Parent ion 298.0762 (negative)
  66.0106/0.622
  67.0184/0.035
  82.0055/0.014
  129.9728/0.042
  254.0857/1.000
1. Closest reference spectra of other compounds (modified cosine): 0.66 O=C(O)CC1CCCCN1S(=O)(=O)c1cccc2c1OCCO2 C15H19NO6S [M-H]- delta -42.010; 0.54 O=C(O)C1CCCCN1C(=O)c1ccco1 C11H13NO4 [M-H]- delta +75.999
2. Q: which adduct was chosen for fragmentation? [M-H]-
3. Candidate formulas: C14H13N5OS (-2.0 ppm), C8H12F3N5O4 (-2.2 ppm), C13H17NO5S (+2.5 ppm); 17 CHNOPSFCl formulas within 5 ppm
4. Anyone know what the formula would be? C13H17NO5S
5. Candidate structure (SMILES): CC(C1CC1)N(C1CC1)S(=O)(=O)c1occc1C(=O)O
6. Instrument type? Orbitrap ID-X
7. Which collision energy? merged NCE 15/20/60
